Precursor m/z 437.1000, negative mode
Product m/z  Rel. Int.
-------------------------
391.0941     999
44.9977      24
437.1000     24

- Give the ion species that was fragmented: [M+HCOO]-
- Which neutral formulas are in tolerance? C15H22Cl2N4O4 (0.0 ppm), C16H19F3N2O4S (+0.1 ppm), C11H25N2O9PS (-0.1 ppm), C15H21ClF4O5 (+1.1 ppm), C13H27Cl2N2O5P (-4.3 ppm); 96 CHNOPSFCl formulas within 5 ppm
- Best-fit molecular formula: C16H19F3N2O4S
- Report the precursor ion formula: C17H20F3N2O6S-
- Calc. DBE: 7
- Moieties: amide; sulfone; pyridine; trifluoromethyl
- Structure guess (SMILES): O=C(NCc1ccc(OCC(F)(F)F)nc1)C1CC12CCS(=O)(=O)CC2
- Instrument: Orbitrap ID-X
- Collision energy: NCE 15
